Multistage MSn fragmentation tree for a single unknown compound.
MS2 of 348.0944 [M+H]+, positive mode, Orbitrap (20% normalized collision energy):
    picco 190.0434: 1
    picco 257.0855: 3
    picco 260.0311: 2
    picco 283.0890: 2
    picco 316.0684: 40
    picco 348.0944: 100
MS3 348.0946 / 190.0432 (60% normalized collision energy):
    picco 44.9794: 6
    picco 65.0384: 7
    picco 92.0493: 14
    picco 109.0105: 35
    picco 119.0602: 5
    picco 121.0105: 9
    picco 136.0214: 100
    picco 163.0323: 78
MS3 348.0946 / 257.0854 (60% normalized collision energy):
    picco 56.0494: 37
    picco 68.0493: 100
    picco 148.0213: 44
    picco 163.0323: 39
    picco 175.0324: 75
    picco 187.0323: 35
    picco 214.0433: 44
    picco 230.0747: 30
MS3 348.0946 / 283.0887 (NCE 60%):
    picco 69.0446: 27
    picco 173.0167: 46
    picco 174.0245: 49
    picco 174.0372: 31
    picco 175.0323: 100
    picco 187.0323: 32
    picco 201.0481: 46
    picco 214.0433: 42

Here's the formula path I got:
C15H18N5OS2+, minus C6H10N2OS gives C9H8N3S+
{"formula": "C15H17N5OS2", "smiles": "COCc1nsc(N2CCN(c3nc4ccccc4s3)CC2)n1", "name": "2-{4-[3-(methoxymethyl)-1,2,4-thiadiazol-5-yl]piperazin-1-yl}-1,3-benzothiazole"}
